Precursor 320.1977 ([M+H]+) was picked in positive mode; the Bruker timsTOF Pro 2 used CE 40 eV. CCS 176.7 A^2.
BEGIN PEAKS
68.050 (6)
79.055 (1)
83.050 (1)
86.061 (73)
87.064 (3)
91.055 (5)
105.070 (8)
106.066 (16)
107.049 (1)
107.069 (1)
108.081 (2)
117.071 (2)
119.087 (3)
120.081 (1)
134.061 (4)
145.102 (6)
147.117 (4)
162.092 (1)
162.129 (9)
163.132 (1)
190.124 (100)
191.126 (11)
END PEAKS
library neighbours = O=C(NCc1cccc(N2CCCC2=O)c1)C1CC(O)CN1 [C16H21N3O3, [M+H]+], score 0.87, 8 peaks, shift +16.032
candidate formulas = C15H30NO4P (-2.6 ppm), C17H25N3O3 (+2.6 ppm), C15H22FN7 (-5.2 ppm); 17 CHNOPSFCl formulas within 10 ppm
formula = C17H25N3O3
fragments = 190.124 C12H16NO+, 162.129 C11H16N+, 134.061 C8H8NO+, 106.066 C7H8N+, 91.055 C7H7+, 86.061 C4H8NO+, 68.050 C4H6N+
diagnostic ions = 91.055 = benzyl/tropylium
name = (2R,4S)-4-hydroxy-N-{[3-(2-methylbutanamido)phenyl]methyl}pyrrolidine-2-carboxamide
smiles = CCC(C)C(=O)Nc1cccc(CNC(=O)C2CC(O)CN2)c1
